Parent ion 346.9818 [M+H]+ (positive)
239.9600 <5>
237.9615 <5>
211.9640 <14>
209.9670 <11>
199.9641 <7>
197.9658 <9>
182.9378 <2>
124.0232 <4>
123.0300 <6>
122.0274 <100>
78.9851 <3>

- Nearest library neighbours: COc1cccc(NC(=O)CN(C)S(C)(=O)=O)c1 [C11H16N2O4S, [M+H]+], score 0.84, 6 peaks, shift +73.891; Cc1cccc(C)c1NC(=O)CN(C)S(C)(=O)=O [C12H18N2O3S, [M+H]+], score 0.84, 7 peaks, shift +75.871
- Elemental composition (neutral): C10H11BrN4O3S
- Structure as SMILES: CN(CC(=O)Nc1ccc(Br)c(C#N)n1)S(C)(=O)=O
- Instrument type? Bruker timsTOF Pro 2
- Energy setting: 40 eV
- Collision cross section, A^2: 166.9
